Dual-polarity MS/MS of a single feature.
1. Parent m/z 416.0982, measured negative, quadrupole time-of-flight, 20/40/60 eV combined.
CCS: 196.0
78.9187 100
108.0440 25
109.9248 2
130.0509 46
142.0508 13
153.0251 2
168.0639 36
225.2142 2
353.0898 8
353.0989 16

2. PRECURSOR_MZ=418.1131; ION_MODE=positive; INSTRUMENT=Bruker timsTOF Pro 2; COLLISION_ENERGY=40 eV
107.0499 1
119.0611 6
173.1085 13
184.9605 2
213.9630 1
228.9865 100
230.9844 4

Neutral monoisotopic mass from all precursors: 417.1055 from 416.0982 as [M-H]-, 417.1058 from 418.1131 as [M+H]+.
FORMULA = C20H24BrN3O2
FRAGMENTS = from the [M+H]+ precursor, 228.9865 C9H10BrO2+, 173.1085 C11H13N2+, 119.0611 C7H7N2+
SMILES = c1(OC)cc(Br)c(CNC(c2nc3ccccc3[nH]2)C(C)C)cc1OC
